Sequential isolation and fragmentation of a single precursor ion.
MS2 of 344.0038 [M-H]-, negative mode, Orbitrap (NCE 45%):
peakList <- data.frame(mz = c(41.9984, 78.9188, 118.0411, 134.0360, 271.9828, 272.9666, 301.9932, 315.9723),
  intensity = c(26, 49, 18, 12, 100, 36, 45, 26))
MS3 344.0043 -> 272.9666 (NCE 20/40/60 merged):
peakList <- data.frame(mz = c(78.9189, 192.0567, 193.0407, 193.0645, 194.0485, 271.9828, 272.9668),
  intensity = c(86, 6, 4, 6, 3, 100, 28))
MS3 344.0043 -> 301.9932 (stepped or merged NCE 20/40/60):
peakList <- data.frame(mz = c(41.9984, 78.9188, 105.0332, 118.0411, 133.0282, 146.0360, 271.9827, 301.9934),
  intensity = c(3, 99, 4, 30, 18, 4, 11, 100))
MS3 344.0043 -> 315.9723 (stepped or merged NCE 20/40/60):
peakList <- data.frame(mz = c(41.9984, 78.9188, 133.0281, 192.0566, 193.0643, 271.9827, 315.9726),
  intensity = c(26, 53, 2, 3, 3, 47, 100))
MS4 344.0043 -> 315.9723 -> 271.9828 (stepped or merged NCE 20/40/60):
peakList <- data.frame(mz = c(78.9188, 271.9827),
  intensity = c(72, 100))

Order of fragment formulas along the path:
C15H11BrN3O2- -(C3H5NO)-> C12H6BrN2O-
C15H11BrN3O2- -(C2H2O)-> C13H9BrN3O-
C15H11BrN3O2- -(C2H4)-> C13H7BrN3O2- -(CO2)-> C12H7BrN3-
What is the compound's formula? C15H12BrN3O2
Which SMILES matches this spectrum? O=C1CCN(C(=O)c2ccc(Br)cc2)c2cnccc2N1
